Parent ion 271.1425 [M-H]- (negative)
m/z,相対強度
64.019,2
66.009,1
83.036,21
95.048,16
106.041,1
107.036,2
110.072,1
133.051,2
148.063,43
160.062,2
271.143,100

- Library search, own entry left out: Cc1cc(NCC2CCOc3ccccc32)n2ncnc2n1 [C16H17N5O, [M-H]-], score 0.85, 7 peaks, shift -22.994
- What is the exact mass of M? 272.1498
- Write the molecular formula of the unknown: C12H16N8
- Assigned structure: n1cnn2c(NCCc3nnc(C)n3C)cc(C)nc12
- Instrument: Orbitrap ID-X
- Collision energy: NCE 20/45/60 merged
